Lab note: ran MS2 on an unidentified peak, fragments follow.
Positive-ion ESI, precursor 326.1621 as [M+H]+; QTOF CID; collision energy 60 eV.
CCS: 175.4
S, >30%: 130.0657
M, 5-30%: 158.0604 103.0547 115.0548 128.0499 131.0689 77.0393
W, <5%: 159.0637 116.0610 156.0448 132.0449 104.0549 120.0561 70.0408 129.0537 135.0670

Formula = C17H19N5O2
Smiles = COC1CC(c2ncn[nH]2)N(Cc2cc3ccccc3[nH]c2=O)C1
